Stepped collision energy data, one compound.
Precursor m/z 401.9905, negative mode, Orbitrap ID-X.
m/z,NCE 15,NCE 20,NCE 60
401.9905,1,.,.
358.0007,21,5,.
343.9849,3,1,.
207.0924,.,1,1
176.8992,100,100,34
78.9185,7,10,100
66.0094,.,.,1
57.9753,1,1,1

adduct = [M-H]-
formula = C17H14BrN3O2S
class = Organoheterocyclic compounds > Azoles > Triazoles
smiles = O=C(O)CSc1nnc(Br)n1-c1ccc(C2CC2)c2ccccc12
name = Lesinurad
